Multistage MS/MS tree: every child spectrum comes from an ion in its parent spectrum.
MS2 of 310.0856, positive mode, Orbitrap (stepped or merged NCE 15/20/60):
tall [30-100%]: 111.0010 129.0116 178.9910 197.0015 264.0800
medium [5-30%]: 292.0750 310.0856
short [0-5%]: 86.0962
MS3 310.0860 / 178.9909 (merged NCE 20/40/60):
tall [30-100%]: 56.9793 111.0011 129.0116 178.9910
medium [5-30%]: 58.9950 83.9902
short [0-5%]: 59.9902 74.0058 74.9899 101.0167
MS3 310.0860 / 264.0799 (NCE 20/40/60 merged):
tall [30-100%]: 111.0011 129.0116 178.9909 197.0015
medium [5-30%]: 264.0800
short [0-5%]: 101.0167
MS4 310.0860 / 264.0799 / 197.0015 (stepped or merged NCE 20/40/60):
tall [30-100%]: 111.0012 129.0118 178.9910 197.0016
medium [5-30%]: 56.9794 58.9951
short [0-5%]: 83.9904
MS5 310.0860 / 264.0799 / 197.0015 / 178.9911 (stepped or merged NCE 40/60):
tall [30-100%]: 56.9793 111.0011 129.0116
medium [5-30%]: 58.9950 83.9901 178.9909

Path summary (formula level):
C13H16N3O4S+, minus C6H13NO2 gives C7H3N2O2S+
C13H16N3O4S+, minus CH2O2 gives C12H14N3O2S+
Precursor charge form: [M+H]+. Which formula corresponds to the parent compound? C13H15N3O4S. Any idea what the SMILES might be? CC(C)CC(NC(=O)c1cnc2sccn2c1=O)C(=O)O.
